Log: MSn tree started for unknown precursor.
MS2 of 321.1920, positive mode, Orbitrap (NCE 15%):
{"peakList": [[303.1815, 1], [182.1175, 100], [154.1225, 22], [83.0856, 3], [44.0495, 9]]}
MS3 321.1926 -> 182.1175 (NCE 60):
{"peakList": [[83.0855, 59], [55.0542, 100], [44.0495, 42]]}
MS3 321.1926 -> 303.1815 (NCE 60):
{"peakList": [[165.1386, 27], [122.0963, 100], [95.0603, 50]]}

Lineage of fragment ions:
C16H25N4O3+ -(C6H9N3O)-> C10H16NO2+
C16H25N4O3+ -(H2O)-> C16H23N4O2+
ADDUCT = [M+H]+
FORMULA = C16H24N4O3
SMILES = CC(NC(=O)C1CCCCC1)C(=O)NCc1nc(C2CC2)no1
